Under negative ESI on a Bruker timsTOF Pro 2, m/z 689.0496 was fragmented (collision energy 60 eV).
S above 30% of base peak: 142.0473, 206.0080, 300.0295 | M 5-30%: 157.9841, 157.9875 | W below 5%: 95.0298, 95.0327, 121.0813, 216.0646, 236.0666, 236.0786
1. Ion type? [2M-H]-
2. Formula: C14H10F3NO4S
3. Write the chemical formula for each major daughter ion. 157.9841 C6H3FO2S-; 142.0473 C7H6F2N-; 95.0298 C6H4F-
4. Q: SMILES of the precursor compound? c1(F)cc(N(C)S(=O)(=O)c2ccc(F)c(C(=O)O)c2)ccc1F
